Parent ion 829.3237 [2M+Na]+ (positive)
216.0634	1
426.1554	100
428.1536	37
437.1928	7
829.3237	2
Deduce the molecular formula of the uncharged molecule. C21H26ClN3O3. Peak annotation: 426.1554 C21H26ClN3NaO3+. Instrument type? Bruker timsTOF Pro 2. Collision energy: 20/40/60 eV combined. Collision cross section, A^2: 278.1.
